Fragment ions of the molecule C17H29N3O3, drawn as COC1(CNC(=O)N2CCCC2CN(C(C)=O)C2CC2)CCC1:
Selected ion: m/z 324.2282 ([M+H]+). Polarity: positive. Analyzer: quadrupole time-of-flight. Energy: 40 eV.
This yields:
84.0812|23 C5H10N+ / 126.0922|100 C7H12NO+ / 167.1188|16 C9H15N2O+
CCS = 178.3
